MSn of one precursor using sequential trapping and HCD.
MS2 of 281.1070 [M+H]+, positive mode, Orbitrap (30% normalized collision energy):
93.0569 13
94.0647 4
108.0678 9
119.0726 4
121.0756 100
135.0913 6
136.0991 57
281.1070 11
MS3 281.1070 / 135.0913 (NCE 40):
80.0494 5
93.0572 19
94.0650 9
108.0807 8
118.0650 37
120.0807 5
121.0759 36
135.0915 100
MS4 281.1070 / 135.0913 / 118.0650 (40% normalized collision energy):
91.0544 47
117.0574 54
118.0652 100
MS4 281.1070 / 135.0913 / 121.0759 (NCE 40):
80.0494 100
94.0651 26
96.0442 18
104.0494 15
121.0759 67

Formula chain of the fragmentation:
C12H17N4O2S+, minus C4H6N2O2S gives C8H11N2+, minus H3N gives C8H8N+
C12H17N4O2S+, minus C4H6N2O2S gives C8H11N2+, minus CH2 gives C7H9N2+
{"formula": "C12H16N4O2S", "smiles": "CCN(c1cccnc1C)S(=O)(=O)c1ccnn1C"}
